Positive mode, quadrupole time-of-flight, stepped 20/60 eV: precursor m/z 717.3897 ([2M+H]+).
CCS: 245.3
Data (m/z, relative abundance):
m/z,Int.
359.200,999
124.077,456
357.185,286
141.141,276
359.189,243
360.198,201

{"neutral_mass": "358.1917", "formula": "C18H23FN6O", "groups": "tertiary amine, urea, benzene ring, pyrrolidine, aryl fluoride", "smiles": "CN1CCC2(CCN(C(=O)NCc3nc(-c4ccc(F)cc4)n[nH]3)C2)C1"}
